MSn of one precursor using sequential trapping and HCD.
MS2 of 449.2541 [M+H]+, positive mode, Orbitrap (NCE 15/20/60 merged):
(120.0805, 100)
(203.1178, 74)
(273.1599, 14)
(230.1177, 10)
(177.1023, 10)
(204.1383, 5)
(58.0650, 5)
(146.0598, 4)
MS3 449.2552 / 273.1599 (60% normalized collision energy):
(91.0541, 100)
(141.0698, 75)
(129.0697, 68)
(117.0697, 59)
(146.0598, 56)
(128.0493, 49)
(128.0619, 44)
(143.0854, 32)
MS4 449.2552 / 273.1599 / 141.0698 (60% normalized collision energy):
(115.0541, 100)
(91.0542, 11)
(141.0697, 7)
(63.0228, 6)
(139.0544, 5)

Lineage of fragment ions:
C26H33N4O3+, minus C10H12N2O gives C16H21N2O2+, minus C5H12N2O2 gives C11H9+
{"formula": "C26H32N4O3", "smiles": "CC(NC(=O)N1CC(c2ccccc2)C2COCCC21)c1ccc(NC(=O)NC2CC2)cc1"}
